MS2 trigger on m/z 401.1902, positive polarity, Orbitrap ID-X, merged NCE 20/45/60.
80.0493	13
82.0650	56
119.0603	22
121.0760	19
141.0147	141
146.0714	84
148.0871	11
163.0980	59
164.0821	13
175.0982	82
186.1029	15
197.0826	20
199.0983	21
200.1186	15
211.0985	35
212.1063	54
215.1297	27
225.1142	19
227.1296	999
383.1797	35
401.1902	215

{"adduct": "[M+H]+", "neutral_mass": "400.1823", "candidate_formulas": "C16H34Cl2N4OS (-0.3 ppm), C20H22F2N6O (+1.5 ppm), C12H26F2N8O3S (+3.1 ppm); 56 CHNOPSFCl formulas within 5 ppm", "formula": "C20H22F2N6O", "fragments": "383.1797 C20H21F2N6+, 227.1296 C13H15N4+, 175.0982 C9H11N4+, 163.0980 C8H11N4+, 146.0714 C8H8N3+, 141.0147 C7H3F2O+, 82.0650 C5H8N+", "class": "Benzoic acids and derivatives", "groups": "amide; primary amine; benzene ring; pyrrolidine; pyrimidine; aryl fluoride", "smiles": "CCc1c[nH]c2ncnc(N3CCC(N)(CNC(=O)c4ccc(F)cc4F)C3)c12"}
